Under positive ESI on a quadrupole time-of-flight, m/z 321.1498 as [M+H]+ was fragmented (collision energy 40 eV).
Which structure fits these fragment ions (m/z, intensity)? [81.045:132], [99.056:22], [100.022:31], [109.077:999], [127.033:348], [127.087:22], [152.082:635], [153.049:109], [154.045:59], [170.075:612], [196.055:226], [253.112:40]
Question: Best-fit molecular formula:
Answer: C14H20N6OS
Question: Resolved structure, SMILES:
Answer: O=C(NCCCn1cccn1)N1CCN(c2nccs2)CC1
